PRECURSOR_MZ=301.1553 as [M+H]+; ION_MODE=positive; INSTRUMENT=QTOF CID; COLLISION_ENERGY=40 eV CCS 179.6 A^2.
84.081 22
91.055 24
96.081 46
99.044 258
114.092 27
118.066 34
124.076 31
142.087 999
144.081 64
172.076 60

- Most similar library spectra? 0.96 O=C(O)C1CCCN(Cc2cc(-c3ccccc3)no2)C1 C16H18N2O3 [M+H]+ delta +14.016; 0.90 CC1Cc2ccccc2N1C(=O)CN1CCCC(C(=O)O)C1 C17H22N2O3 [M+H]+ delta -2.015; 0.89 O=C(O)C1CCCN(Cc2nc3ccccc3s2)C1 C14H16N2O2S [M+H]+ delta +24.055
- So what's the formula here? C17H20N2O3
- Proposed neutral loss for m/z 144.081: C7H11NO3
- Identify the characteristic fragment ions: 84.081 = tetrahydropyridinium (piperidine type)
- Output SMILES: Cc1ccc(-c2cc(CN3CCCC(C(=O)O)C3)on2)cc1
- Compound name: 1-{[3-(4-methylphenyl)-1,2-oxazol-5-yl]methyl}piperidine-3-carboxylic acid
